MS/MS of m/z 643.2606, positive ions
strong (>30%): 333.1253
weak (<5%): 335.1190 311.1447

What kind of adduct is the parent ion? [2M+Na]+
Assigned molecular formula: C15H22N2O3S
Composition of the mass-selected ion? C30H44N4NaO6S2+
Which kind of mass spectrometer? Bruker timsTOF Pro 2
Which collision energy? 40 eV
CCS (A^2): 245.3
